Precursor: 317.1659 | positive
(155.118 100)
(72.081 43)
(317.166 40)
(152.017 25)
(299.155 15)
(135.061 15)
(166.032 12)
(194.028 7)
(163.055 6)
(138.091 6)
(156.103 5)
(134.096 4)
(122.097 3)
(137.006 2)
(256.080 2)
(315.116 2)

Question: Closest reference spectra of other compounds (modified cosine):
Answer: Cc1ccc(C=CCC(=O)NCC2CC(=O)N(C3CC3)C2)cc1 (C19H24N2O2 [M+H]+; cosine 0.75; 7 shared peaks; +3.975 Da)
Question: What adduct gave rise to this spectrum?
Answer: [M+H]+
Question: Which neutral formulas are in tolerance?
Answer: C18H21FN2O2 (-0.3 ppm), C12H27Cl2FN4 (-3.3 ppm), C11H26F2N4S2 (+6.1 ppm), C13H27F2O4P (-9.1 ppm); 34 CHNOPSFCl formulas within 10 ppm
Question: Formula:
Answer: C18H21FN2O2
Question: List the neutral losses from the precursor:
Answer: H2O (water) to 299.155
Question: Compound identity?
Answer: N-[(1-cyclopropyl-5-oxopyrrolidin-3-yl)methyl]-4-(3-fluorophenyl)but-3-enamide
Question: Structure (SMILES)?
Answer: O=C(CC=Cc1cccc(F)c1)NCC1CC(=O)N(C2CC2)C1
Question: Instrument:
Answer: Bruker timsTOF Pro 2
Question: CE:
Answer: 20 eV
Question: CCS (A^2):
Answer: 173.3
